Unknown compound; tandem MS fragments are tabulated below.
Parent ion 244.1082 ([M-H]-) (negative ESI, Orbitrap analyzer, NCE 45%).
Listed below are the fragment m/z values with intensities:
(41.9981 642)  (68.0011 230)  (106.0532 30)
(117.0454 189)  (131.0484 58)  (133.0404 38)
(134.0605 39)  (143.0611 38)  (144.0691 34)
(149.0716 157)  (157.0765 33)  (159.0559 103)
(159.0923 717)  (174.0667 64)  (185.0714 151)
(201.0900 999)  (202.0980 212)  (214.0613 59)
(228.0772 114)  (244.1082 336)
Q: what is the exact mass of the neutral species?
245.1164
Give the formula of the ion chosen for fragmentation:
C13H14N3O2-
Note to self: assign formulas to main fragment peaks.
228.0772 C12H10N3O2-; 202.0980 C11H12N3O-; 201.0900 C11H11N3O-; 185.0714 C11H9N2O-; 159.0923 C10H11N2-; 117.0454 C7H5N2-; 68.0011 C2N2O-; 41.9981 CNO-
Give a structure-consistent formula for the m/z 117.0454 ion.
C7H5N2-
Annotated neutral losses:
C2H2O (ketene) to 202.0980
Characteristic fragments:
41.9981 = cyanate
Determine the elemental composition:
C13H15N3O2
From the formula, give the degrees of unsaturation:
8
Likely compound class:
Benzene and substituted derivatives / Anilides
Functional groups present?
amide, lactam, benzene ring
Any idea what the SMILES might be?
CC(=O)Nc1ccc(C2=NNC(=O)CC2C)cc1
